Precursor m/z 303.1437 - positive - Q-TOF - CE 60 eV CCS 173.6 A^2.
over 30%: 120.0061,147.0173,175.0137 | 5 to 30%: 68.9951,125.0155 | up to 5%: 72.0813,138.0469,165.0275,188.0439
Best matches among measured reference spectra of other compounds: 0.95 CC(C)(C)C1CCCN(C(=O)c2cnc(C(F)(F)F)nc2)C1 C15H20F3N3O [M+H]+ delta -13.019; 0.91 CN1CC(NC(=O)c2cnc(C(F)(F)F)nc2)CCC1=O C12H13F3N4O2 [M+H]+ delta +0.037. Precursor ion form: [M+H]+. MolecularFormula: C13H17F3N4O. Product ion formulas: 188.0439 C7H5F3N3+; 147.0173 C5H2F3N2+; 68.9951 CF3+. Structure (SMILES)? CC1CN(C(=O)c2cnc(C(F)(F)F)nc2)CC(C)N1C.
